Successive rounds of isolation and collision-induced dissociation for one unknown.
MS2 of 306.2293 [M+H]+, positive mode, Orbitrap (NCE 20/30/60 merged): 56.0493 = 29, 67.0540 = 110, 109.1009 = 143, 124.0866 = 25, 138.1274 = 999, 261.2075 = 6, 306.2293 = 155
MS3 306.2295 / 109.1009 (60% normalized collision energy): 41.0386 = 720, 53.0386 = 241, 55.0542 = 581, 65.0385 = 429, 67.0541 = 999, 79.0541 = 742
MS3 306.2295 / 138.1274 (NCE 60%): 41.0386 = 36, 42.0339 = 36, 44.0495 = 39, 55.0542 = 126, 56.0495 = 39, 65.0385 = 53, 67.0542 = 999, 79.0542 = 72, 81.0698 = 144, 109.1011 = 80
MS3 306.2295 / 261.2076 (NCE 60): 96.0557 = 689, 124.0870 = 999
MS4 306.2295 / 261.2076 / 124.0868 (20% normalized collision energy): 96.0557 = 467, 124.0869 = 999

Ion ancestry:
C16H28N5O+, minus C8H15N5O gives C8H13+
C16H28N5O+, minus C7H12N4O gives C9H16N+
C16H28N5O+, minus CH3NO gives C15H25N4+, minus C9H15N gives C6H10N3+
1. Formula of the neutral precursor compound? C16H27N5O
2. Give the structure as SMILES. CCn1nc(C)c(CNC(=O)C2NCCC3CCCCC32)n1
